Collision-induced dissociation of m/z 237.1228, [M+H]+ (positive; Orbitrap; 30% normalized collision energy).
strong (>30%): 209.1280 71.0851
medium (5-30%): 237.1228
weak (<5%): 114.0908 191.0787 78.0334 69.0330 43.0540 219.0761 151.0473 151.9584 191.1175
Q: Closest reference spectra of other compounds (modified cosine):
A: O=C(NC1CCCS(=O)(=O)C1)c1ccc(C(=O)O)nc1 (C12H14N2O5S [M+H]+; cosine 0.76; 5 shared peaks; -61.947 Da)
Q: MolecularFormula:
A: C12H16N2O3
Q: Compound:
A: 5-[(2,2-dimethylpropyl)carbamoyl]pyridine-2-carboxylic acid
Q: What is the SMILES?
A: C(=O)(O)c1ccc(C(=O)NCC(C)(C)C)cn1
